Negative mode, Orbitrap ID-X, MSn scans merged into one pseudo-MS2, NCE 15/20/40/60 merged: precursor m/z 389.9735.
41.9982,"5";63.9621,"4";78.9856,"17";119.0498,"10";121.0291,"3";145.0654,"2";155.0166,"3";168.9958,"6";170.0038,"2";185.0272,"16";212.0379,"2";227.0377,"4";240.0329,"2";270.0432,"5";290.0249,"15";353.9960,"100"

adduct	[M+Cl]-
neutral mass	355.0048
candidate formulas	C13H7ClF5NO3 (+1.8 ppm), C18H7ClFNO4 (-1.9 ppm), C12H15Cl2NO5S (-2.0 ppm), C10H14Cl2F3NO3S (+4.9 ppm); 61 CHNOPSFCl formulas within 5 ppm
formula	C12H15Cl2NO5S
fragments	353.9960 C12H14Cl2NO5S-; 290.0249 C11H13ClNO4S-; 185.0272 C8H9O3S-; 119.0498 C8H7O-; 78.9856 CH3O2S-
neutral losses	ClH (hydrogen chloride) to 353.9960
diagnostic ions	41.9982 = cyanate
class	Benzenoids > Benzene and substituted derivatives > Benzenesulfonyl compounds
smiles	CS(=O)(=O)c1ccc(C(O)C(CO)NC(=O)C(Cl)Cl)cc1
name	thiamphenicol
